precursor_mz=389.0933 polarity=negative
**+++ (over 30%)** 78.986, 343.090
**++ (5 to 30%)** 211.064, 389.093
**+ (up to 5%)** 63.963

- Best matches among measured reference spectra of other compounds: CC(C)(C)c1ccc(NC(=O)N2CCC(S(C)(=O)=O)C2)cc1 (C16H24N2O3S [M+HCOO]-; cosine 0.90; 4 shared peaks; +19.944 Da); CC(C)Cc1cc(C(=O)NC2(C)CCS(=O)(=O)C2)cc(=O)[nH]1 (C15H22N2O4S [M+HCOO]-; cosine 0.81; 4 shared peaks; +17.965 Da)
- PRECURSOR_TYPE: [M+HCOO]-
- What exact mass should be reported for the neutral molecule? 344.0961
- Formula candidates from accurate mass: C18H17ClF4 (-1.1 ppm), C12H21FO8S (+2.8 ppm), C15H21ClN2O3S (-3.0 ppm), C10H18ClF5N2O3 (+7.2 ppm); 94 CHNOPSFCl formulas within 10 ppm
- Candidate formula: C15H21ClN2O3S
- What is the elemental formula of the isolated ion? C16H22ClN2O5S-
- Which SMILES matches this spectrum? CS(=O)(=O)C1CCN(C(=O)NCCCc2ccc(Cl)cc2)C1
- Which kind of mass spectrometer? Bruker timsTOF Pro 2
- CE: 20/40/60 eV combined
- CCS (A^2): 191.8
